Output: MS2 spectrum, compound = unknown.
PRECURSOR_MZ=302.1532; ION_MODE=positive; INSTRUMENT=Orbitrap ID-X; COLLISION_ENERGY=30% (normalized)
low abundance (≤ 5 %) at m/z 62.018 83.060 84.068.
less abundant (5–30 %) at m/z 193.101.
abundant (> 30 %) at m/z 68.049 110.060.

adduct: [M+H]+
formula: C13H23N3O3S
groups: tertiary amine, sulfonamide, piperazine
smiles: CCCS(=O)(=O)N1CCN(Cc2c(C)noc2C)CC1
